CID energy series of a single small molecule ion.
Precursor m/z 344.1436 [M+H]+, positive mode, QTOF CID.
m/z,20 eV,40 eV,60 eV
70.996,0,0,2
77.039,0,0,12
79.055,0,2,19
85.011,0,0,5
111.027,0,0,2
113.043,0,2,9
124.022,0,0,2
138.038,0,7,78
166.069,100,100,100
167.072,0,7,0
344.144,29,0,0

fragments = 166.069 C9H12NS+, 138.038 C7H8NS+, 79.055 C6H7+, 77.039 C6H5+
formula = C18H21N3O2S
smiles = Cc1ccc(NC(=O)C(=O)NC(C)c2nc3c(s2)CCCC3)cc1
